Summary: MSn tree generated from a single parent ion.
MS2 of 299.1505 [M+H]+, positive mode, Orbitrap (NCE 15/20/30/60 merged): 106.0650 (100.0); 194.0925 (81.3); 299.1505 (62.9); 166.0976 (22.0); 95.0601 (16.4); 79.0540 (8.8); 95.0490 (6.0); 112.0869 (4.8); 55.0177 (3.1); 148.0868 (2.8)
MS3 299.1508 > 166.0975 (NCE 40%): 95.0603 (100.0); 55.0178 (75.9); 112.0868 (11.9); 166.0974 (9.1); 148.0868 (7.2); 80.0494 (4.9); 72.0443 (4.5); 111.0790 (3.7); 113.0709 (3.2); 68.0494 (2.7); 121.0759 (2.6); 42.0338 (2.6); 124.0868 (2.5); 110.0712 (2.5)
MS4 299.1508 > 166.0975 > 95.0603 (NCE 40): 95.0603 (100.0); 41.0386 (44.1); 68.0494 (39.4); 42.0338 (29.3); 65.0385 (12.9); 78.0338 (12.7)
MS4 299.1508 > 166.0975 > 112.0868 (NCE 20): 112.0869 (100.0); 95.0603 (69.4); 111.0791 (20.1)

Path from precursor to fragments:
C16H19N4O2+ -(C8H7NO)-> C8H12N3O+ -(C3H5NO)-> C5H7N2+
C16H19N4O2+ -(C8H7NO)-> C8H12N3O+ -(C3H2O)-> C5H10N3+
formula: C16H18N4O2
smiles: Cc1n[nH]c(C)c1NC(=O)C1CC(=O)N(c2ccccc2)C1
